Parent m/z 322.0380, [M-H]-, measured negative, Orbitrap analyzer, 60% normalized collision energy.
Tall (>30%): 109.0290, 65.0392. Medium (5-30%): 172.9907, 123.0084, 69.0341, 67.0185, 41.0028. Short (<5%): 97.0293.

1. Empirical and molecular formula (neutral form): C14H13NO6S
2. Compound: PS10
3. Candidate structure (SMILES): c12cc(O)cc(O)c1CN(S(=O)(=O)c1ccc(O)cc1O)C2
